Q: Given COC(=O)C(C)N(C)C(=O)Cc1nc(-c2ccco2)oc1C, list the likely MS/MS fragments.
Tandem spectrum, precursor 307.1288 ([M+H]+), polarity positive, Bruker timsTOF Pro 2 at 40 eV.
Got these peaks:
Minor [below 5%]	69.0340 [C4H5O+], 95.0134 [C5H3O2+]
Moderate [5-30%]	118.0867 [C5H12NO2+], 190.0506 [C10H8NO3+]
Major [above 30% of base peak]	94.0292 [C5H4NO+], 162.0557 [C9H8NO2+]
CCS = 171.0
